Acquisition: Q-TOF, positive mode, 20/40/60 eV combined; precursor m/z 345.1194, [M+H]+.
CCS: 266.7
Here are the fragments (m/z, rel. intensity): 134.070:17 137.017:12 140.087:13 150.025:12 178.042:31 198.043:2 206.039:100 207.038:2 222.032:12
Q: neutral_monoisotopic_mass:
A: 344.1107
Q: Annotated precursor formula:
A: C17H18FN4OS+
Q: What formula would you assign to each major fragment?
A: 206.039 C9H8N3OS+; 178.042 C8H8N3S+; 140.087 C8H11FN+; 137.017 C6H5N2S+; 134.070 C7H8N3+
Q: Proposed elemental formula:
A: C17H17FN4OS
Q: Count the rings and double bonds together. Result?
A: 11
Q: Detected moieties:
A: amide; nitrile; thioether; benzene ring; aryl fluoride
Q: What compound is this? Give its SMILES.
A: Cc1nnc(SCC(=O)N(C)Cc2ccccc2F)c(C#N)c1C
Q: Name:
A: 2-[(4-cyano-5,6-dimethylpyridazin-3-yl)sulfanyl]-N-[(2-fluorophenyl)methyl]-N-methylacetamide
